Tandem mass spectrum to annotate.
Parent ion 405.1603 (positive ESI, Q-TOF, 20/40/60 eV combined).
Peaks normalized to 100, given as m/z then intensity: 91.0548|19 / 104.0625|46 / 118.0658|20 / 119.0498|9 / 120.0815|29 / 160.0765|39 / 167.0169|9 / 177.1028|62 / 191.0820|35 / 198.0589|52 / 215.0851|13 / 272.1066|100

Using [M+H]+, the arithmetic 405.1603 - 1.0073 gives 404.1530 Da for M.
Accurate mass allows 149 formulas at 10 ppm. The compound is C19H24N4O4S (+3.0 ppm, 10 rings plus double bonds).
Breaking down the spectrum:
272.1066 C11H18N3O3S+, loss of C8H7NO
198.0589 C9H12NO2S+, loss of C10H13N3O2
191.0820 C10H11N2O2+, loss of C9H14N2O2S
177.1028 C10H13N2O+, loss of C9H12N2O3S
160.0765 C10H10NO+, loss of C9H15N3O3S
120.0815 C8H10N+, loss of C11H15N3O4S
104.0625 C8H8+, loss of C11H17N4O4S
In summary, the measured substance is CNS(=O)(=O)Cc1ccc(CNC(=O)CNC(=O)NCc2ccccc2)cc1, of composition C19H24N4O4S.
